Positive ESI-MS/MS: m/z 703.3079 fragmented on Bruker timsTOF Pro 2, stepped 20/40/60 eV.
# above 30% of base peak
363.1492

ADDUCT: [2M+Na]+
FORMULA: C17H22F2N2O3
